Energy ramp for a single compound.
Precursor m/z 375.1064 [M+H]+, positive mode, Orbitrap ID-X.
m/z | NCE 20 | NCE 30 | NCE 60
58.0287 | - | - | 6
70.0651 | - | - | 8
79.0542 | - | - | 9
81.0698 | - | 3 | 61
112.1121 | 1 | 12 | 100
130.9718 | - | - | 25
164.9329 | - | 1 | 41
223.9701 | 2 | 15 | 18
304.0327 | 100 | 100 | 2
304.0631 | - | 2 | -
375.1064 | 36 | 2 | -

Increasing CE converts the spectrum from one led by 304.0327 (C13H16Cl2NOS+) to one led by 112.1121 (C7H14N+).
{"fragments": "304.0327 C13H16Cl2NOS+; 223.9701 C7H8Cl2NOS+; 164.9329 C5H3Cl2S+; 130.9718 C5H4ClS+; 112.1121 C7H14N+; 81.0698 C6H9+", "formula": "C17H24Cl2N2OS", "smiles": "CN(C(=O)Cc1cc(Cl)sc1Cl)C1CCCCC1N1CCCC1"}
